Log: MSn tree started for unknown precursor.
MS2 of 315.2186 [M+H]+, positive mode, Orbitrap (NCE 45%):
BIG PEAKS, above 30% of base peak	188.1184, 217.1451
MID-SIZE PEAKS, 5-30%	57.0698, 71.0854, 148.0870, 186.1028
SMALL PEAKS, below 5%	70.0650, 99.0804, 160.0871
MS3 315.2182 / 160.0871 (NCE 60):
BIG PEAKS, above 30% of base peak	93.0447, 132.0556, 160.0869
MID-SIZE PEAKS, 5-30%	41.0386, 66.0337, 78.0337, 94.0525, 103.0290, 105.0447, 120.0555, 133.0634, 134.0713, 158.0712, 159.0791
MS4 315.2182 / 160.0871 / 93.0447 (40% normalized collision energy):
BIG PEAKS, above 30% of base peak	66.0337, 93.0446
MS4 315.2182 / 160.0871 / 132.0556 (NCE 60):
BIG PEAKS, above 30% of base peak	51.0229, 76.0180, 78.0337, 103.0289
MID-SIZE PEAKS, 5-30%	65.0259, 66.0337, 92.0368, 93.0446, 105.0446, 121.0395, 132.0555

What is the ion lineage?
C18H27N4O+, minus C9H17NO gives C9H10N3+, minus C2H4 gives C7H6N3+
formula: C18H26N4O
smiles: CCn1c(C2CCN(C(=O)CC(C)(C)C)C2)nc2cccnc21
name: 1-(3-{3-ETHYL-3H-IMIDAZO[4,5-B]PYRIDIN-2-YL}PYRROLIDIN-1-YL)-3,3-DIMETHYLBUTAN-1-ONE
